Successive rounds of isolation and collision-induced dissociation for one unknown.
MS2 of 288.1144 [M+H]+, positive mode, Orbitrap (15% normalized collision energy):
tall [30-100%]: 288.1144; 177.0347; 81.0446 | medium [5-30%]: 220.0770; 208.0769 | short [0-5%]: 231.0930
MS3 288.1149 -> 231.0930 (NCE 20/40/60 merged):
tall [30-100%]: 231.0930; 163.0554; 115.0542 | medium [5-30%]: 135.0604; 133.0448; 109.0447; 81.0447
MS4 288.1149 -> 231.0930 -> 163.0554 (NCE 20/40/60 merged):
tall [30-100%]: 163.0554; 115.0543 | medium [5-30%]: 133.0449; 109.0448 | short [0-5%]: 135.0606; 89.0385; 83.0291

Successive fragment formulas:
C15H15FN3O2+ -(C2H3NO)-> C13H12FN2O+
FORMULA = C15H14FN3O2
SMILES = Cc1c(C(=O)N(C)Cc2cn[nH]c2)oc2ccc(F)cc12
